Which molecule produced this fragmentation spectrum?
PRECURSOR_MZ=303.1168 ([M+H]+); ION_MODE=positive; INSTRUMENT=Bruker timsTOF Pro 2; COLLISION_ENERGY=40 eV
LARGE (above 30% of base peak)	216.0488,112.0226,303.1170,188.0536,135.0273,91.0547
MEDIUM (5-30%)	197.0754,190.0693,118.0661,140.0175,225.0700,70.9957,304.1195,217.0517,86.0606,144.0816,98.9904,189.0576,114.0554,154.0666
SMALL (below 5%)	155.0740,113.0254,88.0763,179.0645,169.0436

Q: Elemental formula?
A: C16H18N2O2S
Q: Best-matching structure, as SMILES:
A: Cc1nc(Cc2ccccc2)sc1C(=O)N1CCC(O)C1
Q: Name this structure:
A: (3S)-1-(2-benzyl-4-methyl-1,3-thiazole-5-carbonyl)pyrrolidin-3-ol
